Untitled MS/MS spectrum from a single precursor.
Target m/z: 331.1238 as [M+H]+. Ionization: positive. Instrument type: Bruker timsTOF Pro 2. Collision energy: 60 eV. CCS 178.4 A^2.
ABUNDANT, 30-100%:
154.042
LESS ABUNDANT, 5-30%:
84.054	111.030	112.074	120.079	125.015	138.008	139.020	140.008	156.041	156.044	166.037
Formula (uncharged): C15H23ClN2O2S. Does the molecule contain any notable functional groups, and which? tertiary amine, aniline nitrogen, benzene ring, piperazine, aryl chloride. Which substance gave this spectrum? 1-(4-chlorophenyl)-4-[2-(propane-2-sulfonyl)ethyl]piperazine. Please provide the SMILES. CC(C)S(=O)(=O)CCN1CCN(c2ccc(Cl)cc2)CC1.
